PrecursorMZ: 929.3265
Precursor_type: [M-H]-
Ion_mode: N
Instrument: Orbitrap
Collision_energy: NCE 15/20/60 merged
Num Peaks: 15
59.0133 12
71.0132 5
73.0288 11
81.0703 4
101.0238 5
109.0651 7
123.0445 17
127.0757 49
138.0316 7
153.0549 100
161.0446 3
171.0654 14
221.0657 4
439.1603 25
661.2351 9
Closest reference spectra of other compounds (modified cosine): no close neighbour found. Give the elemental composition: C42H58O23. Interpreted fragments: 171.0654 C8H11O4-; 73.0288 C3H5O2-; 59.0133 C2H3O2-. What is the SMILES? CC(=O)OCC1OC(OC(CC(=O)OCc2ccc(OC3OC(CO)C(O)C(O)C3O)cc2)(CC(C)C)C(=O)OCc2ccc(OC3OC(CO)C(O)C(O)C3O)cc2)C(O)C(O)C1O. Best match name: Gymnoside III. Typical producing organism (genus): Gymnadenia.
